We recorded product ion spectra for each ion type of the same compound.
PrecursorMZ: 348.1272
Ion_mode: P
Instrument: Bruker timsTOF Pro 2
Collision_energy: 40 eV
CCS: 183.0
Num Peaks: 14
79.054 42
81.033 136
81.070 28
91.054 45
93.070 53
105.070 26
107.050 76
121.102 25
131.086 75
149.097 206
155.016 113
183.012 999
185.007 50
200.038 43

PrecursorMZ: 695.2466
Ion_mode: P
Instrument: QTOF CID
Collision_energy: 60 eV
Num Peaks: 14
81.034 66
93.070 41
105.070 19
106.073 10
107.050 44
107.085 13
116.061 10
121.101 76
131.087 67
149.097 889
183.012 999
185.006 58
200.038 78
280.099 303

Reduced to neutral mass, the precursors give 347.1199 from 348.1272 as [M+H]+; 347.1197 from 695.2466 as [2M+H]+.
Question: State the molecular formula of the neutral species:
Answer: C18H21NO4S
Question: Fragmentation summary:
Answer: from the [2M+H]+ precursor, 280.099 C14H18NO3S+; 200.038 C8H10NO3S+; 183.012 C8H7O3S+; 149.097 C10H13O+; 121.101 C9H13+
Question: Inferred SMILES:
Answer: CC1CCN(C(=O)c2cccc(S(C)(=O)=O)c2)C(c2ccco2)C1
